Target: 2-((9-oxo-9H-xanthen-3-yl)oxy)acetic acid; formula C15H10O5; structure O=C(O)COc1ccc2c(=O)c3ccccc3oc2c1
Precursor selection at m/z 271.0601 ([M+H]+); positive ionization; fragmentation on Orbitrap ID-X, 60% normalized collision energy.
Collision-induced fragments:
| m/z | Int. |
| ----- | ----- |
| 139.0538 | 10 |
| 184.0515 | 78 |
| 185.0593 | 6 |
| 195.0437 | 6 |
| 197.0593 | 5 |
| 212.0467 | 7 |
| 213.0543 | 100 |
| 225.0545 | 4 |
